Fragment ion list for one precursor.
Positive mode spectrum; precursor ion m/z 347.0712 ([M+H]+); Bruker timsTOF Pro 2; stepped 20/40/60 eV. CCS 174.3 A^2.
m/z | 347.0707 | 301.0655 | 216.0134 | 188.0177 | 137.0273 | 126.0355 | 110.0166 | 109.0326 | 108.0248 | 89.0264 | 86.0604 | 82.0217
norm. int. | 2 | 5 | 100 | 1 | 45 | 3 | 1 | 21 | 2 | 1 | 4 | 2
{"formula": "C13H15FN2O6S", "smiles": "CS(=O)(=O)Nc1cc(C(=O)N2CCOCC2C(=O)O)ccc1F"}
